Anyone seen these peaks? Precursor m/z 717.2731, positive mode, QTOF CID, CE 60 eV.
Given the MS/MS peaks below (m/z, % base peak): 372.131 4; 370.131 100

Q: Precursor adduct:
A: [2M+Na]+
Q: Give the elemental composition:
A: C16H21N5O2S
